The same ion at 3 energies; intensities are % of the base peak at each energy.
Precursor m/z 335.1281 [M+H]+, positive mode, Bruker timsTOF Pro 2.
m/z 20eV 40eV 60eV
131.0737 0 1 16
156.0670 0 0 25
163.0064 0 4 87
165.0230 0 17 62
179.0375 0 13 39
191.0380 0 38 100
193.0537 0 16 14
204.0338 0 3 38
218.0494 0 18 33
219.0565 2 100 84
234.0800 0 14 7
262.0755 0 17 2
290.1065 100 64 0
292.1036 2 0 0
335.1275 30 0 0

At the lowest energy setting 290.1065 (C15H17ClN3O+) is the base peak; at the highest, 191.0380 (C10H8ClN2+) is.
Which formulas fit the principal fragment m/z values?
290.1065 C15H17ClN3O+, 262.0755 C13H13ClN3O+, 234.0800 C12H13ClN3+, 218.0494 C11H9ClN3+, 204.0338 C10H7ClN3+, 193.0537 C10H10ClN2+, 191.0380 C10H8ClN2+, 179.0375 C9H8ClN2+
Molecular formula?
C16H19ClN4O2
Annotation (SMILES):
N#Cc1ccc(Cl)cc1N1CCN(C2(C(N)=O)CCOC2)CC1
What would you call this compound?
3-[4-(5-chloro-2-cyanophenyl)piperazin-1-yl]oxolane-3-carboxamide
